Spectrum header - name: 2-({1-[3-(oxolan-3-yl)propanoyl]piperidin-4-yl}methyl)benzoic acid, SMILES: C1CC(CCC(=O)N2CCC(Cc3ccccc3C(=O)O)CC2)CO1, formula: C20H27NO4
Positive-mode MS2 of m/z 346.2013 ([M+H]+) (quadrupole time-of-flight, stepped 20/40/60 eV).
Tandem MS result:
**Strong (over 30%)** 220.134; 346.202
**Medium (5 to 30%)** 81.069; 83.049; 129.070; 135.044; 155.085; 157.102; 184.113; 202.123
**Weak (up to 5%)** 117.070; 185.096
CCS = 186.4
